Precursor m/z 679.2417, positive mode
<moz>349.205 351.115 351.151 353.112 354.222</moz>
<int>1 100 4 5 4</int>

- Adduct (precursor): [2M+Na]+
- Give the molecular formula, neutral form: C15H21FN2O3S
- Instrument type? Bruker timsTOF Pro 2
- Which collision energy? 40 eV
- CCS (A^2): 256.0
